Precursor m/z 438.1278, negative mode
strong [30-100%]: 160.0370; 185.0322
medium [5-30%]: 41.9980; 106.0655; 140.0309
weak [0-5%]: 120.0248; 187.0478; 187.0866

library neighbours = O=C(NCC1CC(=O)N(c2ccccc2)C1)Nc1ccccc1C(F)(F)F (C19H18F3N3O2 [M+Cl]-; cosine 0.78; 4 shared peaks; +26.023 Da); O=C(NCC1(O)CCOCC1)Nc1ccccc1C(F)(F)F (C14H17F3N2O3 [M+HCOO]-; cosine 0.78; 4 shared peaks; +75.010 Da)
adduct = [M+HCOO]-
candidate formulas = C13H20FN5O8 (0.0 ppm), C16H22ClF6NO (+0.5 ppm), C17H23N5O2S2 (+0.7 ppm), C19H18F3N3O3 (-1.1 ppm), C15H30Cl2FNO3S (-2.9 ppm); 70 CHNOPSFCl formulas within 5 ppm
formula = C19H18F3N3O3
smiles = Cc1ccc(N2CC(CNC(=O)Nc3ccccc3C(F)(F)F)OC2=O)cc1
instrument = Orbitrap ID-X
collision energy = NCE 60
